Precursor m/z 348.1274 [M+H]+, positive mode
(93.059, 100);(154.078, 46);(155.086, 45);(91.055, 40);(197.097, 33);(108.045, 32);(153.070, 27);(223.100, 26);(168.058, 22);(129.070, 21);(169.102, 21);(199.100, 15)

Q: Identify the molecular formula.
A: C18H21NO4S
Q: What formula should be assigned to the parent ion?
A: C18H22NO4S+
Q: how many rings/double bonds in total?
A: 9
Q: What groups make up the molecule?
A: amide; sulfone; benzene ring
Q: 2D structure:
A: CCCS(=O)(=O)CC(=O)Nc1ccc(Oc2ccc(C)cc2)cc1
Q: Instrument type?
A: Bruker timsTOF Pro 2
Q: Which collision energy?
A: 60 eV
Q: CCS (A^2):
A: 191.8
